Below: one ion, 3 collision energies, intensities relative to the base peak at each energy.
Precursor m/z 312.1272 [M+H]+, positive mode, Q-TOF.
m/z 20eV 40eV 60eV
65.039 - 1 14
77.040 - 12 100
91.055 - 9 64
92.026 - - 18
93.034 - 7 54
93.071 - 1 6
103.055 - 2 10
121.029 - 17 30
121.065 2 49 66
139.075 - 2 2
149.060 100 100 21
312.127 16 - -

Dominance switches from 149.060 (C9H9O2+) to 77.040 (C6H5+) across the collision energy range.
1. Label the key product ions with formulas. 149.060 C9H9O2+, 121.065 C8H9O+, 121.029 C7H5O2+, 93.034 C6H5O+, 92.026 C6H4O+, 91.055 C7H7+, 77.040 C6H5+, 65.039 C5H5+
2. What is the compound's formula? C15H21NO4S
3. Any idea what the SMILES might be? CCOc1cccc(C(=O)N2CCCC(S(C)(=O)=O)C2)c1
